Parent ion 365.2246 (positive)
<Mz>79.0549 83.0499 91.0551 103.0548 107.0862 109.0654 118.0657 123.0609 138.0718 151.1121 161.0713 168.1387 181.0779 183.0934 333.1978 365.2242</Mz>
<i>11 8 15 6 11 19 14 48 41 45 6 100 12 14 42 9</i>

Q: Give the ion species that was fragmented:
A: [M+H]+
Q: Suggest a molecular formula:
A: C20H29FN2O3
Q: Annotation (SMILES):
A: COCc1cc(CNC(=O)NC2CCC3(CCOCC3)CC2)ccc1F
Q: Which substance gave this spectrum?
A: 3-{[4-fluoro-3-(methoxymethyl)phenyl]methyl}-1-{3-oxaspiro[5.5]undecan-9-yl}urea
Q: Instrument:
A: Bruker timsTOF Pro 2
Q: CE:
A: stepped 20/40/60 eV
Q: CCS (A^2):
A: 191.3
